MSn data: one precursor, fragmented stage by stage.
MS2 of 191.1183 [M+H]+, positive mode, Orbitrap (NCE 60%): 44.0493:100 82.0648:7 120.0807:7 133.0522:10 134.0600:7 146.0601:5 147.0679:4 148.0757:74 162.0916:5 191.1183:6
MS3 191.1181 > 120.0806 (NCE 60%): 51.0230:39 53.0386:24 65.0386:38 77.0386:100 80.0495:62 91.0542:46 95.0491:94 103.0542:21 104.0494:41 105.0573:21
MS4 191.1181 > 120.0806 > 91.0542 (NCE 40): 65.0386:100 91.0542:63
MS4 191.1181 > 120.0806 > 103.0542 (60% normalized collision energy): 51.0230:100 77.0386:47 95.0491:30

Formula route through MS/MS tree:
C11H15N2O+ -(C3H5NO)-> C8H10N+ -(CH3N)-> C7H7+
C11H15N2O+ -(C3H5NO)-> C8H10N+ -(H3N)-> C8H7+
Question: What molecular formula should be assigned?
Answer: C11H14N2O
Question: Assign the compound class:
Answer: Lupin alkaloids / Cytisine and derivatives
Question: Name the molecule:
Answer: Cytisine
Question: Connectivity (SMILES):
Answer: O=c1cccc2n1CC1CNCC2C1
